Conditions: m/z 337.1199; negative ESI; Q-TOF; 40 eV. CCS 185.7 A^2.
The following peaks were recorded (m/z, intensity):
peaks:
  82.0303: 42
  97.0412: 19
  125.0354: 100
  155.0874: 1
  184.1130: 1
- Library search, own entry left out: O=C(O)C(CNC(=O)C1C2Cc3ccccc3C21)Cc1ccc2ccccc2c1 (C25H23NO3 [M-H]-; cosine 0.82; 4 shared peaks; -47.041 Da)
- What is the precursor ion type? [M-H]-
- Suggest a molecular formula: C19H18N2O4
- Fragment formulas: 125.0354 C5H5N2O2-; 97.0412 C4H5N2O-; 82.0303 C4H4NO-
- SMILES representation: Cc1ocnc1C(=O)NCC(Cc1ccc2ccccc2c1)C(=O)O
